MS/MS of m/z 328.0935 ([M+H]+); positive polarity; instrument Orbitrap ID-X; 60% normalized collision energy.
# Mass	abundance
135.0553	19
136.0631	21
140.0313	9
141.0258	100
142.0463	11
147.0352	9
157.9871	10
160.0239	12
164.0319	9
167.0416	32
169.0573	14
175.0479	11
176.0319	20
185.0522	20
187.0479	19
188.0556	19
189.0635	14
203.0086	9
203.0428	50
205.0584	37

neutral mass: 327.0864
candidate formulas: C11H16F3N3O3S (-0.7 ppm), C12H20F2NO3PS (-2.2 ppm), C11H14ClN7O3 (+4.8 ppm); 33 CHNOPSFCl formulas within 5 ppm
formula: C11H16F3N3O3S
fragments: 205.0584 C8H8F3N2O+, 203.0428 C8H6F3N2O+, 189.0635 C8H8F3N2+, 187.0479 C8H6F3N2+, 185.0522 C8H7F2N2O+, 169.0573 C8H7F2N2+, 167.0416 C8H5F2N2+, 141.0258 C6H3F2N2+
smiles: CCNS(=O)(=O)c1ccc(C(F)(F)F)nc1NCCOC
